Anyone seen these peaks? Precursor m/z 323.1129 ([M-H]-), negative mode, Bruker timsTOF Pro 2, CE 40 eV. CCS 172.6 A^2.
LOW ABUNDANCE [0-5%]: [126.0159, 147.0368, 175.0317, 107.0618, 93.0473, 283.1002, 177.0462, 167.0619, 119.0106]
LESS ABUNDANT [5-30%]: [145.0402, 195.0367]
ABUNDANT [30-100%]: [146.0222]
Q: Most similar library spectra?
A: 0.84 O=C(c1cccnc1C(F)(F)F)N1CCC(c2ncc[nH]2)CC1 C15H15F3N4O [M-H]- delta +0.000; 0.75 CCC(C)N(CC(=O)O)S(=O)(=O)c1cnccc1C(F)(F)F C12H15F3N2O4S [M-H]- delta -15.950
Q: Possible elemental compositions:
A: C15H15F3N4O (+1.2 ppm), C18H14F2N4 (+4.7 ppm), C16H24Cl2F2 (-6.6 ppm), C14H25FO3S2 (-8.4 ppm), C10H16N10OS (-8.5 ppm); 56 CHNOPSFCl formulas within 10 ppm
Q: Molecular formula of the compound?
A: C15H15F3N4O
Q: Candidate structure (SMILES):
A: C(=O)(c1cnccc1C(F)(F)F)N1CCC(c2ccn[nH]2)CC1
Q: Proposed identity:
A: 3-[4-(1H-pyrazol-5-yl)piperidine-1-carbonyl]-4-(trifluoromethyl)pyridine
